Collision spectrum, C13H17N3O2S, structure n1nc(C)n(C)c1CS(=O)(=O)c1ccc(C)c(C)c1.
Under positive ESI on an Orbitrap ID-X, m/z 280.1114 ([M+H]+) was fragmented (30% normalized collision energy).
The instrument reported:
110.071 | 92 / 111.079 | 1000 / 126.066 | 165 / 128.082 | 60 / 153.037 | 85 / 280.112 | 116
